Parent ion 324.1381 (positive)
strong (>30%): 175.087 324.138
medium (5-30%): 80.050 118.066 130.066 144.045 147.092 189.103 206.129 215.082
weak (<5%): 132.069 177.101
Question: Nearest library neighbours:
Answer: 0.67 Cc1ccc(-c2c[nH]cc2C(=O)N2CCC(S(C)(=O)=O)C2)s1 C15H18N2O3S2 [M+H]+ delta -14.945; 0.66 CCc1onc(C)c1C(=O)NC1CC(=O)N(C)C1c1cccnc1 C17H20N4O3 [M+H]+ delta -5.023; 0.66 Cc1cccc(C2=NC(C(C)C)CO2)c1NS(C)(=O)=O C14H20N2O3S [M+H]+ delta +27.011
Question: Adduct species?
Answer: [M+H]+
Question: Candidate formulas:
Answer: C15H21N3O3S (+1.4 ppm), C16H14FN7 (+4.2 ppm), C7H20ClF2N7O3 (+7.4 ppm); 42 CHNOPSFCl formulas within 10 ppm
Question: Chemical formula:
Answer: C15H21N3O3S
Question: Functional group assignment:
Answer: lactam; sulfonamide; pyridine
Question: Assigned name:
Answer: 1-cyclopropyl-N-{[(2R,3S)-1-methyl-5-oxo-2-(pyridin-4-yl)pyrrolidin-3-yl]methyl}methanesulfonamide
Question: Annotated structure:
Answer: CN1C(=O)CC(CNS(=O)(=O)CC2CC2)C1c1ccncc1
Question: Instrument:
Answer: Bruker timsTOF Pro 2
Question: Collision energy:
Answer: stepped 20/40/60 eV
Question: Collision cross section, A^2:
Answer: 178.1
